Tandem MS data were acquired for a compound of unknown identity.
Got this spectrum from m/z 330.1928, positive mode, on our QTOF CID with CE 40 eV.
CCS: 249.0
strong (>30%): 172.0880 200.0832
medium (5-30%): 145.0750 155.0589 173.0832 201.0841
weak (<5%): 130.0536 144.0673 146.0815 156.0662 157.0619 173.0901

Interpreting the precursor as [M+H]+ gives M = 330.1928 - 1.0073, i.e. 329.1855 Da.
Got 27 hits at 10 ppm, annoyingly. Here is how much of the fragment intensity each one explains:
C17H23N5O2 +1.1 ppm, 95%
C14H24FN5O3 -2.4 ppm, 90%
C15H28N3O3P -4.0 ppm, 86%
C14H27N5O2S -9.2 ppm, 91%
Best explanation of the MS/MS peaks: C17H23N5O2 (+1.1 ppm, RDBE 9).
Working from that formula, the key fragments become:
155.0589 C10H7N2+, loss of C7H17N3O2
145.0750 C9H9N2+, loss of C8H15N3O2
144.0673 C9H8N2+, loss of C8H16N3O2
Correct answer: CCN(C)C(=O)C(C)NC(=O)c1cccc(Nc2cnn(C)c2)c1 with formula C17H23N5O2
